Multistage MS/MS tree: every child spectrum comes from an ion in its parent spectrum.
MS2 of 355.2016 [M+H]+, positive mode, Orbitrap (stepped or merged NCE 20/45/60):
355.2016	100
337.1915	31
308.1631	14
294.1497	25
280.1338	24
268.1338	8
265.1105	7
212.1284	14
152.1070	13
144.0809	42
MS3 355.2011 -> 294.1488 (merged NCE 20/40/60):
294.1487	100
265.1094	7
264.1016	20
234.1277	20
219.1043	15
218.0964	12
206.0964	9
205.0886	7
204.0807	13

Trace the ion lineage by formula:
C21H27N2O3+ -(C2H7NO)-> C19H20NO2+
- Elemental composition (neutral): C21H26N2O3
- Elucidated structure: CCC12CCCN3CCc4c(n(c5ccccc45)C(O)(C(=O)OC)C1)C32
- What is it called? vincamine
